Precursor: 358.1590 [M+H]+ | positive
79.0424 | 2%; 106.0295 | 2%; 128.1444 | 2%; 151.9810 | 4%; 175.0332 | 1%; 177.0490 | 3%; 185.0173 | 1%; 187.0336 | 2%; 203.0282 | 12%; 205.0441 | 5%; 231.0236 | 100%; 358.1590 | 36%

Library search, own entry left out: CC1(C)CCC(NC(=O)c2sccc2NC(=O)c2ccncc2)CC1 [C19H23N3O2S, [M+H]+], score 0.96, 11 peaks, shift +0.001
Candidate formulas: C27H19N (-0.1 ppm), C14H26F2NO5P (+0.2 ppm), C19H23N3O2S (+1.8 ppm); 68 CHNOPSFCl formulas within 10 ppm
What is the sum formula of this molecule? C19H23N3O2S
What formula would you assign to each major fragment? 205.0441 C10H9N2OS+, 203.0282 C10H7N2OS+, 151.9810 C6H2NO2S+
Rings/DBs: 10
Notes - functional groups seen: amide, pyridine, thiophene
Q: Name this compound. N-{2-[(4-ethylcyclohexyl)carbamoyl]thiophen-3-yl}pyridine-4-carboxamide
Best-matching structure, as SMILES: CCC1CCC(NC(=O)c2sccc2NC(=O)c2ccncc2)CC1
Instrument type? Bruker timsTOF Pro 2
Energy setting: stepped 20/40/60 eV
CCS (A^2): 200.6
